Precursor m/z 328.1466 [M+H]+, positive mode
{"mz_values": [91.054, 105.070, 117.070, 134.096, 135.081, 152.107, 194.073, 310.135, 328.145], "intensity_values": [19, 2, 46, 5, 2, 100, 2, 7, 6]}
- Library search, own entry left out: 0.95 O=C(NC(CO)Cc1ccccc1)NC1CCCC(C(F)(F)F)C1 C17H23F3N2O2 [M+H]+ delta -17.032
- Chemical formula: C18H18FN3O2
- Exercise: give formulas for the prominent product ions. 152.107 C9H14NO+; 117.070 C9H9+; 91.054 C7H7+
- Telltale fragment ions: 91.054 = benzyl/tropylium
- Report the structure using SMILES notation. N#Cc1ccc(F)c(CNC(=O)NC(CO)Cc2ccccc2)c1
- Instrument: Bruker timsTOF Pro 2
- Which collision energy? 20 eV
- Collision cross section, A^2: 176.2
